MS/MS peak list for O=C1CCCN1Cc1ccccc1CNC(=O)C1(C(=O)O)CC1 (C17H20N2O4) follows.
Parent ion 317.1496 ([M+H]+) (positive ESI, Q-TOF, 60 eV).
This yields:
strong (>30%): 105.071 [C8H9+]
medium (5-30%): 77.040 [C6H5+] 79.055 [C6H7+] 103.055 [C8H7+] 118.066 [C8H8N+] 120.081 [C8H10N+]
weak (<5%): 91.055 [C7H7+] 93.071 [C7H9+] 97.029 [C5H5O2+] 117.058 [C8H7N+] 144.081 [C10H10N+]
Collision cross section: 173.1
